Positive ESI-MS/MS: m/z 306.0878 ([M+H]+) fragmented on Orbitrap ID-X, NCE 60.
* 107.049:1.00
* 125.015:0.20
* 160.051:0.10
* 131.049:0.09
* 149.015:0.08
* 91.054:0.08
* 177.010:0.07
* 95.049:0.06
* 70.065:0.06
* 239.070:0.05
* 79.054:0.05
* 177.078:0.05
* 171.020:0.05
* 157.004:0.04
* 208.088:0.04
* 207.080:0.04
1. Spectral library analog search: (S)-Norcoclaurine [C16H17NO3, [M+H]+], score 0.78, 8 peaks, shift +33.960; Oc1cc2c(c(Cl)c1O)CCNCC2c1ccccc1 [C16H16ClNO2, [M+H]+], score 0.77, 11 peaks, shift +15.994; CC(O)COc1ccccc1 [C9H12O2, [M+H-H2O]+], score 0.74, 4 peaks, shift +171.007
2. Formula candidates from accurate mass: C17H11N3O3 (+1.6 ppm), C9H21ClFN3OS2 (+2.2 ppm), C15H13F2N3S (+2.3 ppm), C13H15F3NO2P (+4.2 ppm), C16H16ClNO3 (-4.4 ppm); 27 CHNOPSFCl formulas within 5 ppm
3. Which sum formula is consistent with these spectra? C16H16ClNO3
4. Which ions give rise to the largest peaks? 160.051 C7H11ClNO+, 125.015 C7H6Cl+, 107.049 C7H7O+
5. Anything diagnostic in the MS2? 125.015 = chlorobenzyl; 107.049 = hydroxybenzyl; 91.054 = benzyl/tropylium
6. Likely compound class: Organoheterocyclic compounds / Benzazepines
7. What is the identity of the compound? fenoldopam
8. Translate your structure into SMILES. Oc1ccc(C2CNCCc3c2cc(O)c(O)c3Cl)cc1
